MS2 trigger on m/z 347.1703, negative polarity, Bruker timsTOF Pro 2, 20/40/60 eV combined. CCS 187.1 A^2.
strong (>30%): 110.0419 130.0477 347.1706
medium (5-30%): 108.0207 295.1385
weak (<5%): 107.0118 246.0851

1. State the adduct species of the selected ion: [M-H]-
2. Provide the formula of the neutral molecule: C15H23F3N4O2
3. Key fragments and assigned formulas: 130.0477 C6H6F2N-, 108.0207 C4H2N3O-
4. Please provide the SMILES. COC1(C(F)(F)F)CCN(C(=O)Nc2cnn(C(C)(C)C)c2)CC1
